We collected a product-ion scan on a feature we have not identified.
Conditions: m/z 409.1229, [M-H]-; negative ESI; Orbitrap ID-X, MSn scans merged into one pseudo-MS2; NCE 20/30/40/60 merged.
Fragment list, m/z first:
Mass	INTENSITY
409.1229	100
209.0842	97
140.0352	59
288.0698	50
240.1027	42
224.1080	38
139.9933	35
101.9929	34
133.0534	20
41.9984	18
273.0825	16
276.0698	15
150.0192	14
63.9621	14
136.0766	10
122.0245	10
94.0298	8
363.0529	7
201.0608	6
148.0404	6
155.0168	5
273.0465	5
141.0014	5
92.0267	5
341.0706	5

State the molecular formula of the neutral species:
C22H22N2O4S
Structural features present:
amide; methoxy; aniline nitrogen; sulfonamide; benzene ring
SMILES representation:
COc1ccccc1N(C)S(=O)(=O)c1ccc(C(=O)NCc2ccccc2)cc1
